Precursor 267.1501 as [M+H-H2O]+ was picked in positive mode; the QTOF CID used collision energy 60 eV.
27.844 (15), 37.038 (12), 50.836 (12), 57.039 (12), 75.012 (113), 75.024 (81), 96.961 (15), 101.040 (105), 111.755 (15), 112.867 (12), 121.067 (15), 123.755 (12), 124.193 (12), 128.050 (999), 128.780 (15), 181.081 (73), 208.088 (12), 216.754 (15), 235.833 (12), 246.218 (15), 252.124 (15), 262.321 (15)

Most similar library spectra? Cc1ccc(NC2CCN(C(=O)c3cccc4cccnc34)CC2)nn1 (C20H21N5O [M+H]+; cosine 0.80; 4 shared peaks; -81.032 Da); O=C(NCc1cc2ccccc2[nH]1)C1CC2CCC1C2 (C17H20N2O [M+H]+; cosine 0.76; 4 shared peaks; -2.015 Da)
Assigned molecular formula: C17H20N2O2
Name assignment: 1-[1-(isoquinoline-1-carbonyl)piperidin-2-yl]ethan-1-ol
SMILES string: CC(O)C1CCCCN1C(=O)c1nccc2ccccc12
